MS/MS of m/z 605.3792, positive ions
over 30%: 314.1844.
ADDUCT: [2M+Na]+
NEUTRAL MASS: 291.1947
FORMULA: C16H25N3O2
INSTRUMENT: Bruker timsTOF Pro 2
COLLISION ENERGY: 40 eV
CCS: 239.6
